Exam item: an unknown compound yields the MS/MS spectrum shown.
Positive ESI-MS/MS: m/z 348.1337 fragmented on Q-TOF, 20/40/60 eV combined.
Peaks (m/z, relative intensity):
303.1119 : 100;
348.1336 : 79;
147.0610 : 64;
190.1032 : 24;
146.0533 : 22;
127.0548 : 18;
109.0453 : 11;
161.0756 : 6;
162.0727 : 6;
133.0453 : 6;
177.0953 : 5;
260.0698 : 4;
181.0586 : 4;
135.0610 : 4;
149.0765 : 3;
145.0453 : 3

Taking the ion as [M+H]+, the neutral mass is 348.1337 - 1.0073 = 347.1264 Da.
Accurate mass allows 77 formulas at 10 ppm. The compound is C15H17F4N3O2 (+2.1 ppm, 7 rings plus double bonds).
Diagnostic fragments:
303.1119 C14H15F4N2O+, loss of formamide (or NH3 + CO) (CH3NO)
190.1032 C12H13FN+, loss of C3H5F3N2O2
147.0610 C10H8F+, loss of C5H10F3N3O2
127.0548 C10H7+, loss of C5H11F4N3O2
109.0453 C7H6F+, loss of C8H12F3N3O2; fluorobenzyl
Assign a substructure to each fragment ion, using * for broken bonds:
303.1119 *CN1CCC(c2ccc(F)cc2)C(NC(=O)C(F)(F)F)C1
190.1032 *CN1CCC(c2ccc(F)cc2)C(*)C1
109.0453 *C(*)c1ccc(F)cc1
Answer: N-[1-(carbamoylmethyl)-4-(4-fluorophenyl)piperidin-3-yl]-2,2,2-trifluoroacetamide; C15H17F4N3O2; NC(=O)CN1CCC(c2ccc(F)cc2)C(NC(=O)C(F)(F)F)C1
Note: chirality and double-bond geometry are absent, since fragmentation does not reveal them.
